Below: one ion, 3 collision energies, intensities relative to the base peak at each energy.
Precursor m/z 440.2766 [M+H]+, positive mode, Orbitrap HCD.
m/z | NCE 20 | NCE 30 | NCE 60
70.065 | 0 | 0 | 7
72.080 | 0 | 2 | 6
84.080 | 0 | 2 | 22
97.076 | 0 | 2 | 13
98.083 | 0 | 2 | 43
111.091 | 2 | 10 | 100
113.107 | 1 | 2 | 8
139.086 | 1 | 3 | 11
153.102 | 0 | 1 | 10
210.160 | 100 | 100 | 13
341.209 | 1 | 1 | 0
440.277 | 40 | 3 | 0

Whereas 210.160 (C11H20N3O+) is the most intense fragment under gentle conditions, 111.091 (C6H11N2+) prevails under harsh ones.
Fragments	210.160 C11H20N3O+, 153.102 C8H13N2O+, 139.086 C7H11N2O+, 111.091 C6H11N2+, 98.083 C5H10N2+, 97.076 C5H9N2+, 84.080 C5H10N+
Formula	C23H33N7O2
Smiles	O=C(CN1CCN(Cc2nc(-c3ccc(N4CCCCC4)nc3)no2)CC1)N1CCCC1
